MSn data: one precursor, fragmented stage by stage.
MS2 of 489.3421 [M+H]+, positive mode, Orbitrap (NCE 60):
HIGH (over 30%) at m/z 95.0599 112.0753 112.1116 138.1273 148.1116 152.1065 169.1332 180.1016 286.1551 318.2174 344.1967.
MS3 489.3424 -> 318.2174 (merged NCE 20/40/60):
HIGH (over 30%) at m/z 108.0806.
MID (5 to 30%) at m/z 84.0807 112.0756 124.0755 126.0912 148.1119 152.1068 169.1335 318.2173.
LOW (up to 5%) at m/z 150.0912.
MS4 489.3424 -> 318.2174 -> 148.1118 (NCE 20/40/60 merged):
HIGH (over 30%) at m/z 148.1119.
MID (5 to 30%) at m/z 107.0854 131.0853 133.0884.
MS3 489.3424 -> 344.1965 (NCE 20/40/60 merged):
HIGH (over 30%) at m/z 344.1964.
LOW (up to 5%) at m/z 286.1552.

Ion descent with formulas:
C27H45N4O4+ -(C9H17NO2)-> C18H28N3O2+ -(C8H14N2O2)-> C10H14N+
C27H45N4O4+ -(C8H19NO)-> C19H26N3O3+
Question: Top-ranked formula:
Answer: C27H44N4O4
Question: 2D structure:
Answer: CCOC(=O)c1[nH]c(C)c(CCC(=O)N2CCCC(C(=O)NCCCN3CCCCCC3)C2)c1C
